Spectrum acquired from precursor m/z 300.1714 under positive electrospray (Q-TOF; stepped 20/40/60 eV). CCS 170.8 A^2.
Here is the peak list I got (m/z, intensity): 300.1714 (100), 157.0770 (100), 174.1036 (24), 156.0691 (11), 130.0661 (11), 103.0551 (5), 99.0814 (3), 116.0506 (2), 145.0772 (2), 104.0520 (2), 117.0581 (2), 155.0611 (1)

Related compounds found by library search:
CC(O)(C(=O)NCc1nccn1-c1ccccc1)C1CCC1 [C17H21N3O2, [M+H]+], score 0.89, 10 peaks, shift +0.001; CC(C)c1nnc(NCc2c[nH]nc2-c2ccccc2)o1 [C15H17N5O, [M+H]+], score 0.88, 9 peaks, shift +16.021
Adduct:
[M+H]+
Formula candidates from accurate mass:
C10H21N9S (+0.2 ppm), C8H23FN7O2P (+2.1 ppm), C17H21N3O2 (+2.5 ppm), C12H19F2N7 (-9.6 ppm); 22 CHNOPSFCl formulas within 10 ppm
What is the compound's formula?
C17H21N3O2
What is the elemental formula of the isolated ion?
C17H22N3O2+
MS2 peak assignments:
174.1036 C10H12N3+; 157.0770 C10H9N2+; 156.0691 C10H8N2+; 99.0814 C6H11O+
Identify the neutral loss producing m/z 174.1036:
C7H10O2
Structure, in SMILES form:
CC1OCCCC1C(=O)NCc1nccn1-c1ccccc1
Any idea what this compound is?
2-methyl-N-[(1-phenyl-1H-imidazol-2-yl)methyl]oxane-3-carboxamide
